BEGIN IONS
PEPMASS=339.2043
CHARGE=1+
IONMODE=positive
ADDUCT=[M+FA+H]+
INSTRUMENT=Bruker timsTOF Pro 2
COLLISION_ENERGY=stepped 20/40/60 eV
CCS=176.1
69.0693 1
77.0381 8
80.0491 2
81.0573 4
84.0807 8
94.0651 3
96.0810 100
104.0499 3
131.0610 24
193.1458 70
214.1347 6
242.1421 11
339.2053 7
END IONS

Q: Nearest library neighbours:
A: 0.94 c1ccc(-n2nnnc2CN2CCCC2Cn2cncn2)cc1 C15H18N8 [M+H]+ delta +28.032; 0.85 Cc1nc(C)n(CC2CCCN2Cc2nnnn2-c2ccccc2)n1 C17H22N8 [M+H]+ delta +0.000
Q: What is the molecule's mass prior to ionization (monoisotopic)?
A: 292.1899
Q: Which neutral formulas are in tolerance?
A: C13H29N2O3P (-0.1 ppm), C15H24N4O2 (+5.5 ppm), C12H28N4O2S (-6.0 ppm), C20H24N2 (-8.2 ppm); 10 CHNOPSFCl formulas within 10 ppm
Q: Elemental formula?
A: C15H24N4O2
Q: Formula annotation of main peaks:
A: 193.1458 C10H17N4+, 96.0810 C6H10N+, 84.0807 C5H10N+
Q: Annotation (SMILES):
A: COc1ccc(CNC(=O)N2CCN(C(C)C)CC2)cn1
